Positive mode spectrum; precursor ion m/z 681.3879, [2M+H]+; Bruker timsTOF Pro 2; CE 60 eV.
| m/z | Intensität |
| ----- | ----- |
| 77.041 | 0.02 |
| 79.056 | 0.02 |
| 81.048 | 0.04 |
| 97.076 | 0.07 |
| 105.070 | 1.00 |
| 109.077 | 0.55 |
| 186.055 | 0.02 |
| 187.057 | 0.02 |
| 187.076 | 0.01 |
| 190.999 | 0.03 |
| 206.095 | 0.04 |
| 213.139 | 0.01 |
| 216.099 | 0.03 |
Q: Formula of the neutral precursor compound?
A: C19H24N4O2
Q: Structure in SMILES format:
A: c1nn(CC)cc1CNC(=O)C1CC(=O)N(Cc2ccc(C)cc2)C1
Q: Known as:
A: N-[(1-ethyl-1H-pyrazol-4-yl)methyl]-1-[(4-methylphenyl)methyl]-5-oxopyrrolidine-3-carboxamide
